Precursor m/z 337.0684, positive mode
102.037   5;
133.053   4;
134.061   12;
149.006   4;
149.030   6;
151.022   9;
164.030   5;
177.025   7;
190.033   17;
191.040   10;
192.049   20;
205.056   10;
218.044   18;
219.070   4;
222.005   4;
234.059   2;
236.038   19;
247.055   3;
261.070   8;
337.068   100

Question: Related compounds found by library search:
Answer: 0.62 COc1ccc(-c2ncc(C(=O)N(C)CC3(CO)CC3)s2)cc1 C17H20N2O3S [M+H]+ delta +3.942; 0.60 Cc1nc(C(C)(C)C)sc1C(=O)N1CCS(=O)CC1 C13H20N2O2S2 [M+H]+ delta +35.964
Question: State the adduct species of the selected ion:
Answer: [M+H]+
Question: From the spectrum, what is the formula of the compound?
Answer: C15H16N2O3S2
Question: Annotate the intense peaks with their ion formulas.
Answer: 192.049 C10H10NOS+, 191.040 C10H9NOS+, 190.033 C10H8NOS+
Question: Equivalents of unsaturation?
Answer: 9
Question: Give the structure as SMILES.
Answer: COc1ccc(-c2ncc(C(=O)N3CCS(=O)CC3)s2)cc1
Question: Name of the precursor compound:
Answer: 4-[2-(4-methoxyphenyl)-1,3-thiazole-5-carbonyl]-1lambda4-thiomorpholin-1-one
Question: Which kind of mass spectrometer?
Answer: Bruker timsTOF Pro 2
Question: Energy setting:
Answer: stepped 20/40/60 eV
Question: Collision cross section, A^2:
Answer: 178.5
